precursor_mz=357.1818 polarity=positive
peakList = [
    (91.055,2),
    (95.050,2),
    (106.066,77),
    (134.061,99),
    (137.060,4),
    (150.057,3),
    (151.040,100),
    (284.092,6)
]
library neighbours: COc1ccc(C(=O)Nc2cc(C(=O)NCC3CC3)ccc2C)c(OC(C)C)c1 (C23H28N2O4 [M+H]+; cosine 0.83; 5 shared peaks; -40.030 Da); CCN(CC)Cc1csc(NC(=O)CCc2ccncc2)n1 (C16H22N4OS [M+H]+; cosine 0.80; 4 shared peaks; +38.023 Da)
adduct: [M+H]+
neutral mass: 356.1736
formula: C20H24N2O4
fragments: 284.092 C16H14NO4+, 151.040 C8H7O3+, 137.060 C8H9O2+, 134.061 C8H8NO+, 106.066 C7H8N+
smiles: COc1ccc(C(=O)NCc2ccc(C(N)=O)cc2)c(OCC(C)C)c1
instrument: Bruker timsTOF Pro 2
collision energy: 40 eV
ccs: 196.3
